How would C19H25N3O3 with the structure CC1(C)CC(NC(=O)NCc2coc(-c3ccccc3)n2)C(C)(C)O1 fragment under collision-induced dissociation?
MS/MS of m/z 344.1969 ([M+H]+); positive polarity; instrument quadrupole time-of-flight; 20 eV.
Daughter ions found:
M/Z | height % | Annotation
175.087 | 100 | C10H11N2O+
344.197 | 85 | C19H26N3O3+
158.061 | 53 | C10H8NO+
201.066 | 24 | C11H9N2O2+
218.093 | 21 | C11H12N3O2+
326.187 | 16 | C19H24N3O2+
109.102 | 9 | C8H13+
270.125 | 7 | C15H16N3O2+
CCS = 188.9
